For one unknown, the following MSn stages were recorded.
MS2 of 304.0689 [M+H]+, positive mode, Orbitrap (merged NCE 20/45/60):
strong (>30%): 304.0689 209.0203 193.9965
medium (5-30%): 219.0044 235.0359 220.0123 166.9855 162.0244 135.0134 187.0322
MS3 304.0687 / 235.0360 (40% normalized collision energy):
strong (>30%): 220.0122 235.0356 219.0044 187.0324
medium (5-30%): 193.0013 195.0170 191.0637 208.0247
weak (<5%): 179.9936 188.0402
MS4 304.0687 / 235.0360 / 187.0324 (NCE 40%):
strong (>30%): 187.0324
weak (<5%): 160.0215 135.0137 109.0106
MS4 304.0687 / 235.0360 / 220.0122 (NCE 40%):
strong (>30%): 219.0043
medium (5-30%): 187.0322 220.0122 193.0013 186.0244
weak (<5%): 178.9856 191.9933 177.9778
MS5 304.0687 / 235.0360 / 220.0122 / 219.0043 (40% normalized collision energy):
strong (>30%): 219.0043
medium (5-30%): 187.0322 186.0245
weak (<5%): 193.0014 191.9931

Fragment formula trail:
C13H14N5S2+, minus C2H3N3 gives C11H11N2S2+, minus CH4S gives C10H7N2S+
C13H14N5S2+, minus C2H3N3 gives C11H11N2S2+, minus CH3 gives C10H8N2S2+, minus H gives C10H7N2S2+
- Suggest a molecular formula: C13H13N5S2
- Structure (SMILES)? C1C(n2nccn2)CN1c1nc2c(SC)cccc2s1
